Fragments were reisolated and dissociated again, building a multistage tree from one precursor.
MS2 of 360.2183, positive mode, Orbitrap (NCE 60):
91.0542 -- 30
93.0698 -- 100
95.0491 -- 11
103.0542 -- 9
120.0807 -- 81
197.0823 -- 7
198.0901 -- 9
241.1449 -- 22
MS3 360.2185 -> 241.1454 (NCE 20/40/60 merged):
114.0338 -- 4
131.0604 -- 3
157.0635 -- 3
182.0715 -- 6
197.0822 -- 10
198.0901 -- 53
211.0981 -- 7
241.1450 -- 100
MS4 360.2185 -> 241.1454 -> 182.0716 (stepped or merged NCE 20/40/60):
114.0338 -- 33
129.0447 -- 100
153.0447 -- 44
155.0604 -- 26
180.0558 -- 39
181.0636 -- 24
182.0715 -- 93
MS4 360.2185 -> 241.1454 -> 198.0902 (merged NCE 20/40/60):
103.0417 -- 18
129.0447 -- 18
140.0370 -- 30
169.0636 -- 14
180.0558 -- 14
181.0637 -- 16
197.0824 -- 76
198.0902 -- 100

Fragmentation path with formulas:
C22H26N5+ -(C8H9N)-> C14H17N4+ -(C3H9N)-> C11H8N3+
C22H26N5+ -(C8H9N)-> C14H17N4+ -(C3H7)-> C11H10N4+
Adduct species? [M+H]+
Determine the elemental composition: C22H25N5
Compound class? Imidazoquinolines
What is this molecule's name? TLR7/8 agonist 1
Structure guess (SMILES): CCCCc1nc2c(N)nc3ccccc3c2n1Cc1ccc(CN)cc1
